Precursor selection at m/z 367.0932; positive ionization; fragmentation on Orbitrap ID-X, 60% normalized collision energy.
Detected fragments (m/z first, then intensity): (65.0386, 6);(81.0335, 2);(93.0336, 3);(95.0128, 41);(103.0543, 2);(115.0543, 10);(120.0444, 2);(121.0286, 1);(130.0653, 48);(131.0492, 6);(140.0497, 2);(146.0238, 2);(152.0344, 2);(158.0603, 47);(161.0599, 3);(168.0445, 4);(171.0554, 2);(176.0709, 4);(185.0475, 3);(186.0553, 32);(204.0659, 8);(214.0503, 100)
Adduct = [M+H]+
Formula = C19H14N2O6
Smiles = O=C(Nc1ccc(O)c(C(=O)O)c1)c1cccc(NC(=O)c2ccco2)c1
